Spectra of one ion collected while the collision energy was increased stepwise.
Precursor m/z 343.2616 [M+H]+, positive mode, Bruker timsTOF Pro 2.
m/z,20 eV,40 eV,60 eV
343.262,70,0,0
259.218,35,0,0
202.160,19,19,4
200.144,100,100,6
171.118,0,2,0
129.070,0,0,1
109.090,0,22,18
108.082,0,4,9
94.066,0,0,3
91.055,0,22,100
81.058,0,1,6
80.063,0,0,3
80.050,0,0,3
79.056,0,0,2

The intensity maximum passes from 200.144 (C14H18N+) at low energy to 91.055 (C7H7+) at high energy.
fragments: 259.218 C17H27N2+; 202.160 C14H20N+; 200.144 C14H18N+; 109.090 C7H11N+; 91.055 C7H7+
formula: C19H30N6
smiles: CC(c1nnnn1C)N(C)CC1(C)CCN(Cc2ccccc2)CC1
